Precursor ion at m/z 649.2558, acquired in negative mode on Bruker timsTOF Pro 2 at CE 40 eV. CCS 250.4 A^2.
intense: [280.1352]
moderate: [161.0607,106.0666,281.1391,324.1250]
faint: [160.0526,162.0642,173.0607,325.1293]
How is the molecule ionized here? [2M-H]-
Based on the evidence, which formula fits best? C19H19NO4
Which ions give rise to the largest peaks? 324.1250 C19H18NO4-; 280.1352 C18H18NO2-; 161.0607 C10H9O2-; 106.0666 C7H8N-
Inferred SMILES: c1ccc(NC(=O)C2COc3cc(C)c(C)cc32)cc1CC(=O)O
